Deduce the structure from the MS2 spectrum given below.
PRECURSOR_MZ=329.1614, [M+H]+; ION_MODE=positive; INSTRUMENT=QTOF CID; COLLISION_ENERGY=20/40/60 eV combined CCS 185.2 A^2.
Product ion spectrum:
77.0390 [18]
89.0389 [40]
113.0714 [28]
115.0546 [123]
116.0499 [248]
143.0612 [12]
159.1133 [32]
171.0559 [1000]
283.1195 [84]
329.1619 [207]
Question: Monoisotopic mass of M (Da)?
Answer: 328.1535
Question: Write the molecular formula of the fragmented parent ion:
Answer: C17H21N4O3+
Question: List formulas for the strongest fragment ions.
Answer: 283.1195 C15H15N4O2+, 171.0559 C10H7N2O+, 159.1133 C7H15N2O2+
Question: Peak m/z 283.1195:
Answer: C15H15N4O2+
Question: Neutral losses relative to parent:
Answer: C2H6O (ethanol) to 283.1195
Question: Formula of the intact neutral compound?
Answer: C17H20N4O3
Question: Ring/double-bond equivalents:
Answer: 10
Question: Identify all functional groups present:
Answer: amide, carbamate, benzene ring, piperazine, pyrazole
Question: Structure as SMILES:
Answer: CCOC(=O)N1CCN(C(=O)c2cc(-c3ccccc3)[nH]n2)CC1
